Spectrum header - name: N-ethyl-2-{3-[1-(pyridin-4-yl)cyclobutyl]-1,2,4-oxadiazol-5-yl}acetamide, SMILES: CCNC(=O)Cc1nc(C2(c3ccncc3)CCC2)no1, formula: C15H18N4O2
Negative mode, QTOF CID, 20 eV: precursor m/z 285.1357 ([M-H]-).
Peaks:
99.057:61 127.051:4 152.046:3 153.054:46 186.067:62 214.099:12 257.103:5 285.137:100
CCS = 171.5
